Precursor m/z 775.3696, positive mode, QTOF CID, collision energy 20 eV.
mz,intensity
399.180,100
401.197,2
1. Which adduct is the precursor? [2M+Na]+
2. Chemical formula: C22H24N4O2
3. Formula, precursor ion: C44H48N8NaO4+
